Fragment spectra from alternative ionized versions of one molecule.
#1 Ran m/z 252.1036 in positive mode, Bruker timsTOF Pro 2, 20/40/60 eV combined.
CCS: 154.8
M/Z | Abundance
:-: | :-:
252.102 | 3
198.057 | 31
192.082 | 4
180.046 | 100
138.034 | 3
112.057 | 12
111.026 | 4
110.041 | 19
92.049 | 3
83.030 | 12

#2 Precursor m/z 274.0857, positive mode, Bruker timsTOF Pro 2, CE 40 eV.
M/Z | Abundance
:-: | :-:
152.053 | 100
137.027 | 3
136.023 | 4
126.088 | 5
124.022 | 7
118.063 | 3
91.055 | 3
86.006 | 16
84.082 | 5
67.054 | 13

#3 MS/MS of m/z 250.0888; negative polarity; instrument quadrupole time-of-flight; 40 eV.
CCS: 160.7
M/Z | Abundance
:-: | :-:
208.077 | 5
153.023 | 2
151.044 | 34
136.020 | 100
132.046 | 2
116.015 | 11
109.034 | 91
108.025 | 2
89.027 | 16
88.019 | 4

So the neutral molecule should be 251.0963 from 252.1036 as [M+H]+; 251.0965 from 274.0857 as [M+Na]+; 251.0961 from 250.0888 as [M-H]-.
Formula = C13H14FNO3
Fragments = from the [M+H]+ precursor, 198.057 C9H9FNO3+, 192.082 C11H11FNO+, 180.046 C9H7FNO2+, 112.057 C6H7FN+, 110.041 C6H5FN+
Smiles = CC(=O)Nc1ccc(F)c(C(=O)OCC2CC2)c1
Name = cyclopropylmethyl 5-acetamido-2-fluorobenzoate
